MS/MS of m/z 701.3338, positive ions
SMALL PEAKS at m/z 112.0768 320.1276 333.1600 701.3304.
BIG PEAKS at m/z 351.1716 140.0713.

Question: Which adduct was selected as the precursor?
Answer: [2M+H]+
Question: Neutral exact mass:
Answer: 350.1630
Question: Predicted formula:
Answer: C21H22N2O3
Question: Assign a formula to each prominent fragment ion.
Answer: 351.1716 C21H23N2O3+, 140.0713 C7H10NO2+, 112.0768 C6H10NO+
Question: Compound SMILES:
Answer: CN1CCC(C(=O)Nc2cccc(-c3ccc4c(c3)CCO4)c2)CC1=O
Question: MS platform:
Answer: Bruker timsTOF Pro 2
Question: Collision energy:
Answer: 20/40/60 eV combined
Question: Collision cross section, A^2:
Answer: 259.2
